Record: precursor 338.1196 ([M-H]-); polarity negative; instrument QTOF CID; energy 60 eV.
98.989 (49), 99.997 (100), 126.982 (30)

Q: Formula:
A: C15H19ClFN5O
Q: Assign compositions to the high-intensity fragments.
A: 98.989 C4H2ClN-
Q: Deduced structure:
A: Cn1nccc1CN1CC(F)CC1CNC(=O)c1cc(Cl)c[nH]1
